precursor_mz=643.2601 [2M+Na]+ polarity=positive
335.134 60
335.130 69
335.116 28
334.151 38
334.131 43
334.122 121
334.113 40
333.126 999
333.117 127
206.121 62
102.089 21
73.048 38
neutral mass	310.1351
formula	C15H22N2O3S
groups	amide; sulfonamide; benzene ring; piperazine
smiles	Cc1ccccc1CC(=O)N1CCN(S(C)(=O)=O)C(C)C1
instrument	Bruker timsTOF Pro 2
collision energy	stepped 20/40/60 eV
ccs	234.6
